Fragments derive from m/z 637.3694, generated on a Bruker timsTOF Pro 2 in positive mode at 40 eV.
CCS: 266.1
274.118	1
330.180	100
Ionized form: [2M+Na]+
Molecule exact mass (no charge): 307.1896
Best-fit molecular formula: C16H25N3O3
Which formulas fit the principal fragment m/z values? 330.180 C16H25N3NaO3+
Structure, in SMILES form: COC(=O)C(C)(C)NC(=O)c1cc(C2CC2)n(C(C)(C)C)n1
